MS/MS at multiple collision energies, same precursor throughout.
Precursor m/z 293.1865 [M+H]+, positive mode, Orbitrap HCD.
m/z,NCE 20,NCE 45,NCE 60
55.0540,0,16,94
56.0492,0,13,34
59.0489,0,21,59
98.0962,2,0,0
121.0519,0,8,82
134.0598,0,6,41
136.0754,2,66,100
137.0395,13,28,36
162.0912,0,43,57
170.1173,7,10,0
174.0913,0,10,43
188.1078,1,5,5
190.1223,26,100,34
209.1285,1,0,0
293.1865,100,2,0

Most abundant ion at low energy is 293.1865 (C16H25N2O3+); at high energy it is 136.0754 (C8H10NO+).
Q: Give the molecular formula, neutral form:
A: C16H24N2O3
Q: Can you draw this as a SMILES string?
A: COc1ccccc1N1CCC(NC(=O)C(C)OC)CC1
